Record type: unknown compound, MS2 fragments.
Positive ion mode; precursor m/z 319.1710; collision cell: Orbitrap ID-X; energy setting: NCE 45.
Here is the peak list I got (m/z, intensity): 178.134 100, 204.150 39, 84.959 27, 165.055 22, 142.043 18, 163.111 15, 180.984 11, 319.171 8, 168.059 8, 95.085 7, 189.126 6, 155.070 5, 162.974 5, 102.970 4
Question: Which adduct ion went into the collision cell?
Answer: [M+H]+
Question: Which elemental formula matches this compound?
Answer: C15H22N6S
Question: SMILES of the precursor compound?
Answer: Cc1nnc(N2CCN(c3ccc(C(C)(C)C)nn3)CC2)s1
